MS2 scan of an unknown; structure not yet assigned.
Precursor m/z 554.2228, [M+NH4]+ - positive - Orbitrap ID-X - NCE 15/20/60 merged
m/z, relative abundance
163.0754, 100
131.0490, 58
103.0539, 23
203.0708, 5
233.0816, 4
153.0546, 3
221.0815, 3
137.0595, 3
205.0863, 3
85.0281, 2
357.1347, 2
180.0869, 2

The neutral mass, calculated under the [M+NH4]+ assumption, is 554.2228 - 18.0338 = 536.1890 Da.
Mass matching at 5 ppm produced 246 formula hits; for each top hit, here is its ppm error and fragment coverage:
C24H34F2O9S -0.3 ppm, 100%
C20H25FN10O7 -0.4 ppm, 100%
C26H32O12 -0.7 ppm, 100%
Coverage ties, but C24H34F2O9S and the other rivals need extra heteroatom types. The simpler C26H32O12 is right (-0.7 ppm; RDBE 11).
Diagnostic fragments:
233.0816 C13H13O4+, loss of C13H23NO8
203.0708 C12H11O3+, loss of C14H25NO9
163.0754 C10H11O2+, loss of C16H25NO10
131.0490 C9H7O+, loss of C17H29NO11
103.0539 C8H7+, loss of C18H29NO12
Conclusion: 8-Hydroxypinoresinol 4'-glucoside, C26H32O12, COc1cc(C2OCC3C(c4ccc(OC5OC(CO)C(O)C(O)C5O)c(OC)c4)OCC23O)ccc1O.
Biosynthetic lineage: Shikimates and Phenylpropanoids / Lignans
